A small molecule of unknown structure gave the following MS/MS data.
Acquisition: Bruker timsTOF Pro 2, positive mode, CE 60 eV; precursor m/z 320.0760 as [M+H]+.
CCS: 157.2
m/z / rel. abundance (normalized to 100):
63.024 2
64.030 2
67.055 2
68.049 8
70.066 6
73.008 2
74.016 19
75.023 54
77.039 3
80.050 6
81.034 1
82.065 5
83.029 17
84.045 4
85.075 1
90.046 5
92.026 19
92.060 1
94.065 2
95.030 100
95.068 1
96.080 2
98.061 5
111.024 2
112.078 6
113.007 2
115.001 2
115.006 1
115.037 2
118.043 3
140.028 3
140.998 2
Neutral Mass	319.0690
Fragments	98.061 C5H8NO+; 84.045 C4H6NO+; 82.065 C5H8N+; 77.039 C6H5+; 75.023 C6H3+; 74.016 C6H2+; 70.066 C4H8N+; 68.049 C4H6N+
Formula	C13H15F2NO4S
Rdbe	6
Groups	sulfonamide, benzene ring, morpholine
Smiles	O=S(=O)(c1ccccc1OC(F)F)N1CCOCC12CC2
